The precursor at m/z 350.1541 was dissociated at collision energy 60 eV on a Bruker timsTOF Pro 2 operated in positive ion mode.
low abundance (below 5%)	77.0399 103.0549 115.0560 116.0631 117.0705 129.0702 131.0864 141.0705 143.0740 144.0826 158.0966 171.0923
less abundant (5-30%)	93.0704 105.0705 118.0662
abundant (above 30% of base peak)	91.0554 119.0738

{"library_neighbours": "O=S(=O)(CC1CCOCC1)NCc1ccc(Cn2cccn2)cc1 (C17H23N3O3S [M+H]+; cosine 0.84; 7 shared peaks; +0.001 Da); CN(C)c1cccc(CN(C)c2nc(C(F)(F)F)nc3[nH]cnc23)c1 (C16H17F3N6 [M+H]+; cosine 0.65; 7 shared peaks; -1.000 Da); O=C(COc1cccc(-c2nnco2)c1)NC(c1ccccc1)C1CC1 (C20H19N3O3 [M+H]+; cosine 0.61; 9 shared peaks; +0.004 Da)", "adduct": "[M+H]+", "formula": "C17H23N3O3S", "smiles": "COCC1(S(=O)(=O)NCc2ccc(Cn3cccn3)cc2)CCC1"}
